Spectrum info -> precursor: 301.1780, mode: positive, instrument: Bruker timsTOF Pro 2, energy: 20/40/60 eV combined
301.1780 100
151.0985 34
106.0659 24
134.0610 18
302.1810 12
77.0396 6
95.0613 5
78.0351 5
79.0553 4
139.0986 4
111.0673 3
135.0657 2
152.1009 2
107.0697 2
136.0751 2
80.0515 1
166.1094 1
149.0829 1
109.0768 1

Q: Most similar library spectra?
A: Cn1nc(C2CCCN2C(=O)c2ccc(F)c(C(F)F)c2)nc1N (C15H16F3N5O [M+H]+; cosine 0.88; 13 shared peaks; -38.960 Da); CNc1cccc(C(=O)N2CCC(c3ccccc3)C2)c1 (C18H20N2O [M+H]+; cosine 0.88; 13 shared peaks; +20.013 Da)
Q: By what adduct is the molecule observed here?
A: [M+H]+
Q: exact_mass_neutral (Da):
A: 300.1699
Q: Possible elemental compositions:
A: C15H20N6O (+2.9 ppm), C14H25ClN4O (-3.2 ppm), C9H22F2N6O3 (-4.7 ppm), C11H26ClFN4O2 (-7.0 ppm), C17H29ClS (+9.6 ppm); 22 CHNOPSFCl formulas within 10 ppm
Q: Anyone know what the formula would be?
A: C15H20N6O
Q: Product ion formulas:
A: 151.0985 C7H11N4+; 139.0986 C6H11N4+; 134.0610 C8H8NO+; 111.0673 C4H7N4+; 106.0659 C7H8N+; 78.0351 C5H4N+; 77.0396 C6H5+
Q: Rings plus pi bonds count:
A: 9
Q: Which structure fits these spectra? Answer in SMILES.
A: CCc1cncc(C(=O)N2CCCC2c2nc(N)n(C)n2)c1
Q: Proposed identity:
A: 3-[1-(5-ethylpyridine-3-carbonyl)pyrrolidin-2-yl]-1-methyl-1H-1,2,4-triazol-5-amine
